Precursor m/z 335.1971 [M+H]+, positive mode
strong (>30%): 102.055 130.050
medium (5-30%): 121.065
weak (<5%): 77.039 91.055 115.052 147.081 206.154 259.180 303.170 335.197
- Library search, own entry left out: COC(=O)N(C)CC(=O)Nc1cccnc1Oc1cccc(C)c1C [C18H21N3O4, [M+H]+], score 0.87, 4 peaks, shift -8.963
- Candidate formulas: C18H26N2O4 (+1.7 ppm), C13H26F4N2O3 (+5.6 ppm), C17H29F2O2P (+7.5 ppm), C13H24F2N6O2 (-9.1 ppm); 28 CHNOPSFCl formulas within 10 ppm
- Formula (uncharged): C18H26N2O4
- Ion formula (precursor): C18H27N2O4+
- Best-matching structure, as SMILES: COC(=O)N(C)CC(=O)N1CCCCCC1c1ccc(OC)cc1
- Which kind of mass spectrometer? Bruker timsTOF Pro 2
- Collision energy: 20/40/60 eV combined
- CCS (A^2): 178.3
